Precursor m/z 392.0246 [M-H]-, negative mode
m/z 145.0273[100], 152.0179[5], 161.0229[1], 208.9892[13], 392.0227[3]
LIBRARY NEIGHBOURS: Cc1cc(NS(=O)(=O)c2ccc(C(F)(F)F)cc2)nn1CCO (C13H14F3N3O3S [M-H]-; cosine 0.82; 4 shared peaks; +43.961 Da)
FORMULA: C15H14F3NO4S2
FRAGMENTS: 208.9892 C7H4F3O2S-, 152.0179 C7H6NOS-, 145.0273 C7H4F3-
SMILES: N(c1sc(C)c(C)c1C(=O)OC)S(=O)(=O)c1ccccc1C(F)(F)F
INSTRUMENT: Bruker timsTOF Pro 2
COLLISION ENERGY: 40 eV
CCS: 177.6
